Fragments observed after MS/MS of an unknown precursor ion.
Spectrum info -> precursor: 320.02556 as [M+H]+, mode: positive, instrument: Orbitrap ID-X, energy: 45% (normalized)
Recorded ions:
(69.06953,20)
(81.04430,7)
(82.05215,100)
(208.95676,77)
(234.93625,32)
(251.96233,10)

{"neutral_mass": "319.0182", "precursor_ion": "C10H15IN3O+", "fragments": "234.93625 C5H4IN2O+, 208.95676 C4H6IN2+, 82.05215 C4H6N2+", "formula": "C10H14IN3O", "smiles": "Cn1ncc(I)c1C(=O)NC1CCCC1", "name": "N-cyclopentyl-4-iodo-1-methyl-1H-pyrazole-5-carboxamide"}
